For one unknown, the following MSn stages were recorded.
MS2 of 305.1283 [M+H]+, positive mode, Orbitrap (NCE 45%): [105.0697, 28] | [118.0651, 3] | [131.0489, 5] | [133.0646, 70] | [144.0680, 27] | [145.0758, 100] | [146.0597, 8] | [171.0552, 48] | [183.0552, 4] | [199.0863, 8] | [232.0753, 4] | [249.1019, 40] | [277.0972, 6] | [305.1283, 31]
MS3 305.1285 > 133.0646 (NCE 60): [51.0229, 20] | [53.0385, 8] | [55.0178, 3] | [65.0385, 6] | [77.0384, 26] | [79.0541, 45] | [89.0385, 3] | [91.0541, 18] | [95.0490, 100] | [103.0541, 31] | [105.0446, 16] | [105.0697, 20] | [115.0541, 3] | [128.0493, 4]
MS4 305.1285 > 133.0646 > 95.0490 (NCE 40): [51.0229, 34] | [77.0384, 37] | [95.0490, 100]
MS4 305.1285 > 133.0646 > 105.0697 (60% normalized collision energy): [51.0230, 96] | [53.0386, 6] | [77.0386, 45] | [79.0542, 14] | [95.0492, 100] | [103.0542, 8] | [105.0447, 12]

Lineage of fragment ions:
C19H17N2O2+ -(C10H8N2O)-> C9H9O+ -(C3H2)-> C6H7O+
C19H17N2O2+ -(C10H8N2O)-> C9H9O+ -(CO)-> C8H9+
Suggest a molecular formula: C19H16N2O2
Structure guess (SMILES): O=C(Nc1cnc2ccccc2c1)C1CCOc2ccccc21
